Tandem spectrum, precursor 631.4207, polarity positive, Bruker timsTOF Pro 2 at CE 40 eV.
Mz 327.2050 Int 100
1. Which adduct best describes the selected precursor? [2M+Na]+
2. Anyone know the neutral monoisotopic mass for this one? 304.2151
3. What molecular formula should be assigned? C18H28N2O2
4. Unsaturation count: 6
